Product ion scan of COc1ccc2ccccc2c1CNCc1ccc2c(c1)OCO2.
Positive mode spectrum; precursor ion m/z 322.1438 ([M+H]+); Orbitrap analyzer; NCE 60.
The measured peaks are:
LOW: m/z 128.062 143.085
MID: m/z 115.054 171.080
HIGH: m/z 141.070
